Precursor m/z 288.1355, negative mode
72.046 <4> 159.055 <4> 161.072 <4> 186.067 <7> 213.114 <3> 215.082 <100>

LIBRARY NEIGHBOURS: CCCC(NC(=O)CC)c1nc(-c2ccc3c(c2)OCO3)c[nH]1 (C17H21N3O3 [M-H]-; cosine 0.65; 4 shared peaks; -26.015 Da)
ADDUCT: [M-H]-
FORMULA: C15H19N3O3
SMILES: CNC(=O)CC1(O)CCCN(c2nccc3occc23)C1
INSTRUMENT: Bruker timsTOF Pro 2
COLLISION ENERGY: stepped 20/40 eV
CCS: 165.4
